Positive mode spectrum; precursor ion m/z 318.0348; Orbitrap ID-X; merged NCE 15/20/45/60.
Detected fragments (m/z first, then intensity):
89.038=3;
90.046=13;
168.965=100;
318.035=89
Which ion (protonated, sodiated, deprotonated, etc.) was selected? [M+H]+. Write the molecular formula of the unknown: C13H12BrN5. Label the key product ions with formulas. 168.965 C7H6Br+, 90.046 C7H6+. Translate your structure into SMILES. Cn1ncc2c(NCc3cccc(Br)c3)ncnc21.
